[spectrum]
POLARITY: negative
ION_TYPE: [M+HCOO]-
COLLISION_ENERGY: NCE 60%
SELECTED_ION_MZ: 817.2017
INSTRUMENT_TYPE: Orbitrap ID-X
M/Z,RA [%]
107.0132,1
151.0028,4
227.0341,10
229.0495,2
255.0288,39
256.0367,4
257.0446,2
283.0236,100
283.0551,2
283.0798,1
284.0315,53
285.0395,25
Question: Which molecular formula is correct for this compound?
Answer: C33H40O21
Question: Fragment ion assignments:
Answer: 284.0315 C15H8O6-, 283.0236 C15H7O6-, 255.0288 C14H7O5-
Question: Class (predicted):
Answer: Phenylpropanoids and polyketides / Flavonoids
Question: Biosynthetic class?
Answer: Shikimates and Phenylpropanoids; Flavonoids
Question: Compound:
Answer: Kaempferol 3-sophoroside-7-glucoside
Question: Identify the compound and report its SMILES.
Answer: O(c1cc(O)c2c(=O)c(OC3OC(CO)C(O)C(O)C3OC3OC(CO)C(O)C(O)C3O)c(-c3ccc(O)cc3)oc2c1)C1OC(CO)C(O)C(O)C1O
Question: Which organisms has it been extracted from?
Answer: Equisetum ramosissimum, Crocus sativus, Brassica napus and others
